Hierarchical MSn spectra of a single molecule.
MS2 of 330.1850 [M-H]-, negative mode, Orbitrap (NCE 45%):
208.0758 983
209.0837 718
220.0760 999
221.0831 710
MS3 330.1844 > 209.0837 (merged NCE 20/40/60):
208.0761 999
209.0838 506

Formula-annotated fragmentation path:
C23H24NO- -(C9H13)-> C14H11NO-
Assigned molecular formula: C23H25NO
How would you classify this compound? Indoles and derivatives / Carbazoles
Biosynthetic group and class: Alkaloids > Tryptophan alkaloids > Carbazole alkaloids
Annotated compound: C23H25NO
Structure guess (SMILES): CC(C)=CCCC1(C)C=Cc2c(c(C)cc3c2[nH]c2ccccc23)O1
